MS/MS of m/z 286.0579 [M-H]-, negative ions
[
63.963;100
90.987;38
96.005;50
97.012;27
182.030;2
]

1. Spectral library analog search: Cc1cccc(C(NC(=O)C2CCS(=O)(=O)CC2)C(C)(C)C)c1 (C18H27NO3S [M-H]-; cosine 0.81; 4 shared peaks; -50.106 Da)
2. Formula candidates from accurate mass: C8H14FNO9 (-0.3 ppm), C12H17NO3S2 (+0.7 ppm), C9H10FN5O5 (-4.9 ppm), C9H16ClF2N3OS (-6.6 ppm); 37 CHNOPSFCl formulas within 10 ppm
3. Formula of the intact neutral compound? C12H17NO3S2
4. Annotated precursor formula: C12H16NO3S2-
5. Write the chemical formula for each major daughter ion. 97.012 C5H5S-; 96.005 C5H4S-; 90.987 C2H3O2S-; 63.963 O2S-
6. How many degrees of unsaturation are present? 5
7. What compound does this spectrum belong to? 1,1-dioxo-N-[1-(thiophen-2-yl)propan-2-yl]-1lambda6-thiolane-3-carboxamide
8. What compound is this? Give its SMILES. CC(Cc1cccs1)NC(=O)C1CCS(=O)(=O)C1
9. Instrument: Bruker timsTOF Pro 2
10. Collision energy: 60 eV
11. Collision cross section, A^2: 165.6
